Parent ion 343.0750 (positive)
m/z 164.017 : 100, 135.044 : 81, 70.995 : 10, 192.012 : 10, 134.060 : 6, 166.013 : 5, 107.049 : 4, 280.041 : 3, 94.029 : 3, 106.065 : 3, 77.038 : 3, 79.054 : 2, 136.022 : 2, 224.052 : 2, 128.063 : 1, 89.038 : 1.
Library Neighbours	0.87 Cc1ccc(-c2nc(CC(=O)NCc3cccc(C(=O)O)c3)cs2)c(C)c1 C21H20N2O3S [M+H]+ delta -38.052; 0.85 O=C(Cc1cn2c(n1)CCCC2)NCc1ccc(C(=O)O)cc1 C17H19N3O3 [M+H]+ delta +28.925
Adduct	[M+H]+
Candidate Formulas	C17H14N2O4S (+0.9 ppm), C25H10O2 (-1.0 ppm), C12H17F3N2O2S2 (-1.8 ppm), C12H21Cl2N2O3P (+3.0 ppm), C18H7FN6O (+3.5 ppm); 111 CHNOPSFCl formulas within 10 ppm
Formula	C17H14N2O4S
Diagnostic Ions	77.038 = phenyl
Groups	carboxylic acid; amide; benzene ring; furan; thiazole
Smiles	O=C(Cc1csc(-c2ccoc2)n1)NCc1cccc(C(=O)O)c1
Instrument	Bruker timsTOF Pro 2
Collision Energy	40 eV
Ccs	176.6
